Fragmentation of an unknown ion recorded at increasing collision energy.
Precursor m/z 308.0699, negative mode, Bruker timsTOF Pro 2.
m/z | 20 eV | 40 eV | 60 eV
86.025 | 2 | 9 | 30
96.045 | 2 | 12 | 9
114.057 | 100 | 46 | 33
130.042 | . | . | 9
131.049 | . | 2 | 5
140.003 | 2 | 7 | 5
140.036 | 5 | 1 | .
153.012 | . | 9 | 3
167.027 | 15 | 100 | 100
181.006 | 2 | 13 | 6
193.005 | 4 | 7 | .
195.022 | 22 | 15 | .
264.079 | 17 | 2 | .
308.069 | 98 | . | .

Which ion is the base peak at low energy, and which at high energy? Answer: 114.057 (C5H8NO2-) and 167.027 (C9H8ClO-), respectively.
{"adduct": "[M-H]-", "fragments": "264.079 C14H15ClNO2-, 195.022 C10H8ClO2-, 181.006 C9H6ClO2-, 167.027 C9H8ClO-, 114.057 C5H8NO2-, 96.045 C5H6NO-, 86.025 C3H4NO2-", "formula": "C15H16ClNO4", "smiles": "O=C(NC1(C(=O)O)CCC1)C1COc2ccc(Cl)cc2C1"}
